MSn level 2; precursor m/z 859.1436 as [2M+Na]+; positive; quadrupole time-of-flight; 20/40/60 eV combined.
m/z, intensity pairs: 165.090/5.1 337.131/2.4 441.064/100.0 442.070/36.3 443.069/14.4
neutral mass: 418.0769
formula: C18H18N4O4S2
smiles: O=C(Nc1cccc(-c2ccn[nH]2)c1)c1sccc1S(=O)(=O)N1CCOCC1
name: 3-(morpholine-4-sulfonyl)-N-[3-(1H-pyrazol-5-yl)phenyl]thiophene-2-carboxamide
